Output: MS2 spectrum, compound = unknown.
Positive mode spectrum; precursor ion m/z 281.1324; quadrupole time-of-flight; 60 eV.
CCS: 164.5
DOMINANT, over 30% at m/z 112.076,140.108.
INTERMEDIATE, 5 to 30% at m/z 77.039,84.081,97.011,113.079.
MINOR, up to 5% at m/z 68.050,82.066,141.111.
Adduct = [M+H]+
Formula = C14H20N2O2S
Smiles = O=C(NCc1cccs1)C1(N2CCOCC2)CCC1
